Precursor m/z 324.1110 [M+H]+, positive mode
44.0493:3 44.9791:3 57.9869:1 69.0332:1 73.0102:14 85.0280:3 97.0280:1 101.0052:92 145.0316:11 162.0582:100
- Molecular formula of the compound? C12H21NO7S
- Interpreted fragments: 162.0582 C6H12NO2S+; 145.0316 C6H9O2S+; 101.0052 C4H5OS+; 73.0102 C3H5S+; 44.0493 C2H6N+
- Which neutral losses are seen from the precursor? C6H10O5 (an anhydrohexose) to 162.0582
- Predicted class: Fatty Acyls
- What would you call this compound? Entadamide-a-beta-d-glucopyranoside
- Structure, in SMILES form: CSC=CC(=O)NCCOC1OC(CO)C(O)C(O)C1O
- MS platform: Orbitrap ID-X
- Collision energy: NCE 15/20/60 merged
